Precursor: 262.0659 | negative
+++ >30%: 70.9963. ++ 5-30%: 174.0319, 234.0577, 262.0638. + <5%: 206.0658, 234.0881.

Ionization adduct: [M-H]-
Candidate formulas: C12H13N3O2S (+1.2 ppm), C7H14ClN7S (+4.5 ppm), C11H18ClNO2S (-5.7 ppm); 29 CHNOPSFCl formulas within 10 ppm
Which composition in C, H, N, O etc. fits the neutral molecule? C12H13N3O2S
Which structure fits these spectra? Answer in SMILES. COc1ccccc1CNC(=O)c1snnc1C
Instrument: Bruker timsTOF Pro 2
Collision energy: 20 eV
Collision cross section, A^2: 159.6
